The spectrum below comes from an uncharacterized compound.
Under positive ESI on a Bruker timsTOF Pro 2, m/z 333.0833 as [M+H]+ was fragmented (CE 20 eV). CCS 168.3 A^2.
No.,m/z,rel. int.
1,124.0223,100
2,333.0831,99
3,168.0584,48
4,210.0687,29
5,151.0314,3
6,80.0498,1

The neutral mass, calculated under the [M+H]+ assumption, is 333.0833 - 1.0073 = 332.0760 Da.
Taking C17H17ClN2OS from the 92 candidates at 10 ppm (+3.0 ppm error, RDBE 10).
Product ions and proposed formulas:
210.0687 C11H13ClNO+, loss of C6H5NS
168.0584 C9H11ClN+, loss of C8H7NOS
151.0314 C9H8Cl+, loss of C8H10N2OS
124.0223 C6H6NS+, loss of C11H12ClNO
Result: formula C17H17ClN2OS, SMILES O=C(CSCc1ccncc1)NC1CC1c1ccccc1Cl
